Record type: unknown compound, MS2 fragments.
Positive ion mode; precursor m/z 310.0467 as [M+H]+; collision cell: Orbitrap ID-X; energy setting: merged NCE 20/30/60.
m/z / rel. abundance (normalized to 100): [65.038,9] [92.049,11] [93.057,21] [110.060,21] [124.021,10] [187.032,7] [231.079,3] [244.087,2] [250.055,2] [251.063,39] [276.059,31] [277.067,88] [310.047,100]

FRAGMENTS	187.032 C10H7N2S+; 124.021 C6H6NS+; 93.057 C6H7N+; 92.049 C6H6N+
FORMULA	C16H11N3S2
SMILES	N#Cc1ccc(-c2cccs2)nc1SCc1ccccn1
